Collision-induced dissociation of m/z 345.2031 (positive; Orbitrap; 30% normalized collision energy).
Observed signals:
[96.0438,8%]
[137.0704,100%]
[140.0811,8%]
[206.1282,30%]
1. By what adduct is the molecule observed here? [M+H]+
2. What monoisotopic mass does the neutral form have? 344.1961
3. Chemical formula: C17H24N6O2
4. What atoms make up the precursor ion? C17H25N6O2+
5. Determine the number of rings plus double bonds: 9
6. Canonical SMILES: O=C(c1c(C)nn(C)c1C)N1CCC(Oc2ccc(N(C)C)nn2)C1
